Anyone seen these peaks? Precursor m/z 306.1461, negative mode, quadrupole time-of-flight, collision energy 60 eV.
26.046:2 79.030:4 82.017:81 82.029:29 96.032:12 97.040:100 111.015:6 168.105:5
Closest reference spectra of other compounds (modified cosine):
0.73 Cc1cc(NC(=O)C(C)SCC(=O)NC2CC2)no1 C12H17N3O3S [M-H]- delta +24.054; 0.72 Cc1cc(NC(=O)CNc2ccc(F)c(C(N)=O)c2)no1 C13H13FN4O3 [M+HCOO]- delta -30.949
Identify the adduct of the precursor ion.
[M-H]-
Determine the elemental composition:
C15H21N3O4
Looking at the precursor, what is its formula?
C15H20N3O4-
Which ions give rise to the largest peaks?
97.040 C4H5N2O-, 82.029 C4H4NO-, 82.017 C3H2N2O-
Please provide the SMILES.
Cc1cc(NC(=O)CN2C(C(=O)O)CC3CCCCC32)no1
Molecule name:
1-{[(5-methyl-1,2-oxazol-3-yl)carbamoyl]methyl}-octahydro-1H-indole-2-carboxylic acid
